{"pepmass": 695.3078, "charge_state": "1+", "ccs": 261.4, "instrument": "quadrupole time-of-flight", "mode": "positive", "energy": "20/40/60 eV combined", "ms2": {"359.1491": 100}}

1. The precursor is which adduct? [2M+Na]+
2. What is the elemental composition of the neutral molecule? C19H20N4O2
